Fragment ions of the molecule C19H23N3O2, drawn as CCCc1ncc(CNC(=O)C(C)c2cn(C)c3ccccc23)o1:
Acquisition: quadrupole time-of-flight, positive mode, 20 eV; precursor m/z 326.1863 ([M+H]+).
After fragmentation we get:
>30%:
158.0969 [C11H12N+] / 326.1866 [C19H24N3O2+]
5-30%:
112.0761 [C6H10NO+] / 124.0761 [C7H10NO+] / 195.1132 [C10H15N2O2+] / 215.1183 [C13H15N2O+] / 257.1295 / 281.1653
Ion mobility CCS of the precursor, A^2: 175.9
